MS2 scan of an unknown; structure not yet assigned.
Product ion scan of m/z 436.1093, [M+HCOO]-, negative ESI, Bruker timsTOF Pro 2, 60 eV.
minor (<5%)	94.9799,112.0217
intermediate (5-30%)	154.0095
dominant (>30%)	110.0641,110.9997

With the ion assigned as [M+HCOO]-, the free molecule has mass 436.1093 - 44.9982 = 391.1111.
141 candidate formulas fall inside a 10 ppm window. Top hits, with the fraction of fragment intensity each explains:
C14H23Cl2N7S -0.4 ppm, 100%
C17H18FN5O3S -0.9 ppm, 100%
C20H17N5O2S +2.0 ppm, 100%
C18H22N3O3PS -2.2 ppm, 100%
C19H22ClN3O2S -2.6 ppm, 100%
Candidates C19H22ClN3O2S and C14H23Cl2N7S share identical fragment coverage; final call C19H22ClN3O2S (-2.6 ppm, RDBE 10).
How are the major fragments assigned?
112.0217 C5H6NS-, loss of C15H17ClN2O4
110.9997 C6H4Cl-, loss of C14H19N3O4S
Result: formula C19H22ClN3O2S, SMILES Cc1nc(CCNC(=O)C2CCN(C(=O)c3ccc(Cl)cc3)CC2)cs1
